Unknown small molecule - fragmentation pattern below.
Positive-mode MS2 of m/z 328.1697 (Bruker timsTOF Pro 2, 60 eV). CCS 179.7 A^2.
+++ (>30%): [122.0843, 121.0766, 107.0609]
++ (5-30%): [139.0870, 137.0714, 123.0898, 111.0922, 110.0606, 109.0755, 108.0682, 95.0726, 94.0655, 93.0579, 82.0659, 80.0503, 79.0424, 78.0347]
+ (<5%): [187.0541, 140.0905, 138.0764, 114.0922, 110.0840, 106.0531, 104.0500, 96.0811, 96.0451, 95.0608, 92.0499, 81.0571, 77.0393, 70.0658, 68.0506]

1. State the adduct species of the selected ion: [M+H]+
2. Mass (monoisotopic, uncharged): 327.1617
3. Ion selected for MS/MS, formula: C15H26N3O3S+
4. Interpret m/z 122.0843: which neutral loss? C8H16NO3S
5. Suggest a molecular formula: C15H25N3O3S
6. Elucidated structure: CC(C)C1CN(S(=O)(=O)c2ccc(N(C)C)nc2)CCCO1
